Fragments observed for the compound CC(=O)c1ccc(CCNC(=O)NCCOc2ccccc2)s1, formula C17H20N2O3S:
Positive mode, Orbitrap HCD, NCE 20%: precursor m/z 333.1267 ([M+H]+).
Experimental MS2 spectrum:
[44.049, 12](C2H6N+) [87.055, 6](C3H7N2O+) [138.091, 100](C8H12NO+) [153.037, 7](C8H9OS+) [170.063, 5](C8H12NOS+) [239.085, 10](C11H15N2O2S+) [291.116, 2](C15H19N2O2S+)
